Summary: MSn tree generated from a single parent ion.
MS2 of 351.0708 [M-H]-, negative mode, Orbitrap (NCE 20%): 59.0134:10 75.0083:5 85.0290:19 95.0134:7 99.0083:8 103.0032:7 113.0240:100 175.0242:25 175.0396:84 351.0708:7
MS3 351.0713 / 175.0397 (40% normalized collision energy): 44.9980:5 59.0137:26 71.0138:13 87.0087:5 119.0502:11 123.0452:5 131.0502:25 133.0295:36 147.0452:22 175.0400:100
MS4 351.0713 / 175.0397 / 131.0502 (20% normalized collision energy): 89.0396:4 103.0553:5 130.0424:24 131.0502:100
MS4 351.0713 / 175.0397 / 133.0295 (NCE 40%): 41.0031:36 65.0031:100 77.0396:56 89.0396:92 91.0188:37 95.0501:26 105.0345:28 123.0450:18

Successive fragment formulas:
C16H15O9-, minus C6H8O6 gives C10H7O3-, minus CO2 gives C9H7O-
C16H15O9-, minus C6H8O6 gives C10H7O3-, minus C2H2O gives C8H5O2-
formula: C16H16O9
class: Phenylpropanoids and polyketides > Coumarins and derivatives > Coumarin glycosides
smiles: Cc1cc(=O)oc2cc(OC3OC(C(=O)O)C(O)C(O)C3O)ccc12
name: 4-Methylumbelliferylglucuronide
